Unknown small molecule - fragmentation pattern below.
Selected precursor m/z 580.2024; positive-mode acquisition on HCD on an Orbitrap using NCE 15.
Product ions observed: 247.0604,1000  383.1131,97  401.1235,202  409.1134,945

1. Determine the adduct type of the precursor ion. [M+NH4]+
2. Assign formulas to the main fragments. 409.1134 C19H21O10+; 401.1235 C21H21O8+; 383.1131 C21H19O7+; 247.0604 C13H11O5+
3. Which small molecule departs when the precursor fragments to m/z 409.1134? C8H13NO3
4. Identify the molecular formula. C27H30O13
5. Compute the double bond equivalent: 13
6. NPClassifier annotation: Shikimates and Phenylpropanoids > Lignans
7. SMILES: COc1cc(C2c3cc4c(c(OC5OC(CO)C(O)C(O)C5O)c3CC3COC(=O)C32)OCO4)cc(OC)c1O
8. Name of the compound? alpha-peltatin-beta-D-glucoside
9. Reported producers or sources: Podophyllum peltatum
